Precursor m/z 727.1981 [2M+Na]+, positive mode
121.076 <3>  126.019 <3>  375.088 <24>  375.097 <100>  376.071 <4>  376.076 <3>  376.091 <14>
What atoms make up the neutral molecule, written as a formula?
C17H15F3N2O3
Annotate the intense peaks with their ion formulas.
121.076 C7H9N2+
How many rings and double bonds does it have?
10
Structure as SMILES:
NC(=O)c1ccccc1NC(=O)c1ccc(COCC(F)(F)F)cc1
Which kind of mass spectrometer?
Bruker timsTOF Pro 2
CE:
60 eV
Collision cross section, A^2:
260.9
